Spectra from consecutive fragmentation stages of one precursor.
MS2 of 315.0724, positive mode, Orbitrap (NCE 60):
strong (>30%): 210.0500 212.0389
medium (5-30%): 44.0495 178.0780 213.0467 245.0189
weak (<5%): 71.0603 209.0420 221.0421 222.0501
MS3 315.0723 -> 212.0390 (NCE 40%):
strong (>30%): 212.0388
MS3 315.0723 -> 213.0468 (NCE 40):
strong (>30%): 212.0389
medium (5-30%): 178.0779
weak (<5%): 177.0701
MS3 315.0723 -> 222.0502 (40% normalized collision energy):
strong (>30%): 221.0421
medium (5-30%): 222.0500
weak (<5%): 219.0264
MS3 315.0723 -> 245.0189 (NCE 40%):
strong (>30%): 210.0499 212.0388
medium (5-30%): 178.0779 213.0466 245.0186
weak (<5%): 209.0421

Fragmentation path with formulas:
C17H16ClN2S+ -(C3H7N2S)-> C14H9Cl+
C17H16ClN2S+ -(C3H6N2S)-> C14H10Cl+
C17H16ClN2S+ -(C2H6ClN2)-> C15H10S+
C17H16ClN2S+ -(C3H6N2)-> C14H10ClS+
Q: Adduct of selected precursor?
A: [M+H]+
Q: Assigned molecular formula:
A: C17H15ClN2S
Q: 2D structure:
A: Clc1ccc2c(c1)C(C1=NCCN1)c1ccccc1CS2
